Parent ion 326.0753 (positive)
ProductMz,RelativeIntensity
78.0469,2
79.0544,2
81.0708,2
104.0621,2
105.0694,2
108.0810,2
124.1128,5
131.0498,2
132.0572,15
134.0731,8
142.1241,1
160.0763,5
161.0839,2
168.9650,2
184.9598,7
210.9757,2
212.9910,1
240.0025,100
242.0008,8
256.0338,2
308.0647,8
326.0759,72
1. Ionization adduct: [M+H]+
2. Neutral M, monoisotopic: 325.0677
3. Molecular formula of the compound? C15H20BrNO2
4. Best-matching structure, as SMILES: OC1(CCN2CCOc3ccc(Br)cc3C2)CCC1
5. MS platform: Bruker timsTOF Pro 2
6. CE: 20/40/60 eV combined
7. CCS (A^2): 168.4
